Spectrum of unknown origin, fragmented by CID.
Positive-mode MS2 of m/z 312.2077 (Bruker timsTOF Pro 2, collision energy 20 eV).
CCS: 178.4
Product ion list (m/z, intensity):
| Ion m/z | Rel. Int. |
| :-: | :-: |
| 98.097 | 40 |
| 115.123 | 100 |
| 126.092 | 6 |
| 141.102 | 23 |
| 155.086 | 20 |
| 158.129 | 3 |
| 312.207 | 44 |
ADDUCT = [M+H]+
FORMULA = C19H25N3O
SMILES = CC(NC(=O)NC1CCCN(C)C1)c1cccc2ccccc12
